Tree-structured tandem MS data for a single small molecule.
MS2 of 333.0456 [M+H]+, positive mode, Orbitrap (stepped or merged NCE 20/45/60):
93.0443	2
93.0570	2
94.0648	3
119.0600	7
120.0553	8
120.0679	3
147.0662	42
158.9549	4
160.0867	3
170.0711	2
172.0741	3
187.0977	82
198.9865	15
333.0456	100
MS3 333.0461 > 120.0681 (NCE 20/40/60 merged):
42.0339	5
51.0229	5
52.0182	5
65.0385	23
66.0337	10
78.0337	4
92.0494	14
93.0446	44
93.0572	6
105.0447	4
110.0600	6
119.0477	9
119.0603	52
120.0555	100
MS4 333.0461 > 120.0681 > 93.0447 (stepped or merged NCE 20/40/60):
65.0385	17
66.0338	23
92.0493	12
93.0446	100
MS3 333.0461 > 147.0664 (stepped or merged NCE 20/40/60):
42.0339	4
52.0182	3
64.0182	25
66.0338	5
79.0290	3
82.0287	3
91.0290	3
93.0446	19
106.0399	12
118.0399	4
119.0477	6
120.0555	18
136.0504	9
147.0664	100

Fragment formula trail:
C13H14BrN6+ -(C6H6BrN4)-> C7H8N2+ -(C2H3)-> C5H5N2+
C13H14BrN6+ -(C6H7BrN2)-> C7H7N4+
Q: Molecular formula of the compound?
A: C13H13BrN6
Q: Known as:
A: 4-bromo-1-[(1-{pyrazolo[1,5-a]pyrazin-4-yl}azetidin-3-yl)methyl]-1H-pyrazole
Q: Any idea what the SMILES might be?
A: Brc1cnn(CC2CN(c3nccn4nccc34)C2)c1
